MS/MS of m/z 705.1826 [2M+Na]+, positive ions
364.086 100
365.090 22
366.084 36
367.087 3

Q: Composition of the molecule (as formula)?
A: C15H20ClN3O2S
Q: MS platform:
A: Bruker timsTOF Pro 2
Q: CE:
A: stepped 20/40/60 eV
Q: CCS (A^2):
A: 247.9
